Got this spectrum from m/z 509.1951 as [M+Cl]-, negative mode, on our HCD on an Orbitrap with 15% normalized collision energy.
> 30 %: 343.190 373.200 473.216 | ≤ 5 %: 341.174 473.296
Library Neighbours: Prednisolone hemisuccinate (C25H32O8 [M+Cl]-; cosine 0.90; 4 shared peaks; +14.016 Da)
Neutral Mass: 474.2254
Candidate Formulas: C14H32ClF5N8O2 (0.0 ppm), C26H34O8 (+0.7 ppm), C20H30ClF3N8 (+4.8 ppm); 99 CHNOPSFCl formulas within 5 ppm
Formula: C26H34O8
Smiles: CC1CC2C(C(O)CC3(C)C2CCC3(O)C(=O)COC(=O)CCC(=O)O)C2(C)C=CC(=O)C=C12
Name: Methylprednisolone hemisuccinate
